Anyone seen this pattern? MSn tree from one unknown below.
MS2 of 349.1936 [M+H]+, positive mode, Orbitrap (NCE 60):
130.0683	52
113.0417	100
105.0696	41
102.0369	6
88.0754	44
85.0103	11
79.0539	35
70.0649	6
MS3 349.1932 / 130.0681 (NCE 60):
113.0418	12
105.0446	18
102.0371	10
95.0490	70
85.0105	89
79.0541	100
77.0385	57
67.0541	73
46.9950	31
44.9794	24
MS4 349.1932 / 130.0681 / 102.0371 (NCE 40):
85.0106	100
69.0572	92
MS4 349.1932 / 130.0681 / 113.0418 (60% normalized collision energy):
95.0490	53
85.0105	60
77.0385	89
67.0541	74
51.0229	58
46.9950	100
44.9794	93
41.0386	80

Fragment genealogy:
C19H29N2O2S+, minus C13H17NO2 gives C6H12NS+, minus C2H4 gives C4H8NS+
C19H29N2O2S+, minus C13H17NO2 gives C6H12NS+, minus H3N gives C6H9S+
1. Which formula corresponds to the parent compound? C19H28N2O2S
2. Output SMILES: C(=O)(Cc1cccc(C)c1)NCC1(N2CCOCC2)CCSCC1
